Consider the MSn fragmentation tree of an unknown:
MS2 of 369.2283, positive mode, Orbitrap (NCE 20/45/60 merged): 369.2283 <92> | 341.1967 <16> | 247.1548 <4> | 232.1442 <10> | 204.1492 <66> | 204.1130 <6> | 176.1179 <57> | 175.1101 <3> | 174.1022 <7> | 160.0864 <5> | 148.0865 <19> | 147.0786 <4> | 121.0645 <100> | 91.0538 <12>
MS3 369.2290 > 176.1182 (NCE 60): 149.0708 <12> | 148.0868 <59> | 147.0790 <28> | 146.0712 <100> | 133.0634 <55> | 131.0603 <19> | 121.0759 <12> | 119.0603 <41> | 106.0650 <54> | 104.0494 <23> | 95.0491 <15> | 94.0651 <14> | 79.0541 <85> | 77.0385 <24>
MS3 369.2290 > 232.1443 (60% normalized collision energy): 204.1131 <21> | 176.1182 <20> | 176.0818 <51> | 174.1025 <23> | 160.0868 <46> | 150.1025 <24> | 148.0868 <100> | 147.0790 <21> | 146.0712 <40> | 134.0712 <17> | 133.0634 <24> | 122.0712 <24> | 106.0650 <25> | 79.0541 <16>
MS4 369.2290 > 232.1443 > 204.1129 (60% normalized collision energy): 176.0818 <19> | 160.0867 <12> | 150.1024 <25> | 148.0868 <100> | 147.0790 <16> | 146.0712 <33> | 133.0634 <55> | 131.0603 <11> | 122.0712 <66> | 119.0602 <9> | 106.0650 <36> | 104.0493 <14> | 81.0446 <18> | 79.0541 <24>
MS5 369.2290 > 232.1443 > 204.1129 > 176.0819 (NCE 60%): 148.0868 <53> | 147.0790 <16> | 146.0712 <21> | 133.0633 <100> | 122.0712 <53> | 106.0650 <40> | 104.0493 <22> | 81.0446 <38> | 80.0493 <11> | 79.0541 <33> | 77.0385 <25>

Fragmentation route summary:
C21H29N4O2+ -(C11H15NO2)-> C10H14N3+
C21H29N4O2+ -(C8H11NO)-> C13H18N3O+ -(C2H4)-> C11H14N3O+ -(C2H4)-> C9H10N3O+
Q: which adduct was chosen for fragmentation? [M+H]+. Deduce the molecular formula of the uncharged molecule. C21H28N4O2. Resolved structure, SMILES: CCN(CC)c1ncc2c(n1)CCC(C(=O)NCc1cccc(OC)c1)C2. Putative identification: 2-(DIETHYLAMINO)-N-[(3-METHOXYPHENYL)METHYL]-5,6,7,8-TETRAHYDROQUINAZOLINE-6-CARBOXAMIDE.
